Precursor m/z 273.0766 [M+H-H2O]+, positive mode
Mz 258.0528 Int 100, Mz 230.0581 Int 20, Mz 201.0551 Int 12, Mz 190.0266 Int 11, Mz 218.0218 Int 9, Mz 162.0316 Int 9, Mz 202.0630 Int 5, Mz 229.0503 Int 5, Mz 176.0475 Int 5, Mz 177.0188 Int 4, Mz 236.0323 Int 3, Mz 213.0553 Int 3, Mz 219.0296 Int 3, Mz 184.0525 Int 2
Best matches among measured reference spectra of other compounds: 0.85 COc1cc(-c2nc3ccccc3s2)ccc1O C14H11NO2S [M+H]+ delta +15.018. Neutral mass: 290.0790. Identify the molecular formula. C15H14O6. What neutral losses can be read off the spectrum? CH3 (a methyl radical) to 258.0528. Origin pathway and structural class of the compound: Polyketides; Naphthalenes; Naphthalenes and derivatives. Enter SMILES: COc1cc(O)cc2cc3c(c(O)c12)C(=O)CC(C)(O)O3. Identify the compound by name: O8-Demethylfonsecin B. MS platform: Orbitrap ID-X. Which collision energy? NCE 60.
